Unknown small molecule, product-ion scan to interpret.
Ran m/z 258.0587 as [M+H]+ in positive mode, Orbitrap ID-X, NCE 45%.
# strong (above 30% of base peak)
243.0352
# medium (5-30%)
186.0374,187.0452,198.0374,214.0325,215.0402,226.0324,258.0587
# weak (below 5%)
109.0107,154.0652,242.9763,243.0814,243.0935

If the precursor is [M+H]+, then M = 258.0587 - 1.0073 = 257.0514 Da.
Q: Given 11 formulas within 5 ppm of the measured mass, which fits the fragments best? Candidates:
C6H13ClFN5OS +0.3 ppm, 77%
C12H5F2N5 +0.5 ppm, 56%
C8H10F3NO5 +1.2 ppm, 97%
C14H11NO2S +1.5 ppm, 99%
Fragment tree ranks C14H11NO2S first (+1.5 ppm, RDBE 10).
Here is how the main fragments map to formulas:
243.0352 C13H9NO2S+, loss of a methyl radical (CH3)
226.0324 C13H8NOS+, loss of methanol (CH4O)
215.0402 C12H9NOS+, loss of C2H3O
214.0325 C12H8NOS+, loss of C2H4O
198.0374 C12H8NS+, loss of C2H4O2
Bond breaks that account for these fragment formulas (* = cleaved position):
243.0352 *Oc1cc(-c2nc3ccccc3s2)ccc1O
226.0324 *c1cc(-c2nc3ccccc3s2)ccc1O
Hence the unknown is COc1cc(-c2nc3ccccc3s2)ccc1O, corresponding to C14H11NO2S.
